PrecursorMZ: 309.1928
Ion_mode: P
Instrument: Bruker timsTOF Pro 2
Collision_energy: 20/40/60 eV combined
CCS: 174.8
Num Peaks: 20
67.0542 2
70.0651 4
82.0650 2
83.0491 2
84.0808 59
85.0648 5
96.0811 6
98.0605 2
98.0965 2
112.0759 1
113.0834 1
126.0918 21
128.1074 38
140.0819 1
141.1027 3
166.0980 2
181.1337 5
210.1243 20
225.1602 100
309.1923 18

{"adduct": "[M+H]+", "neutral_mass": "308.1848", "precursor_ion": "C15H25N4O3+", "fragments": "225.1602 C12H21N2O2+, 128.1074 C7H14NO+, 84.0808 C5H10N+", "diagnostic_ions": "70.0651 = pyrrolinium (proline/pyrrolidine immonium)", "formula": "C15H24N4O3", "rdbe": "6", "groups": "amide, tertiary amine, pyrrolidine", "name": "2-{[(5-methyl-1,2,4-oxadiazol-3-yl)methyl][(oxolan-2-yl)methyl]amino}-1-(pyrrolidin-1-yl)ethan-1-one", "smiles": "Cc1nc(CN(CC(=O)N2CCCC2)CC2CCCO2)no1"}
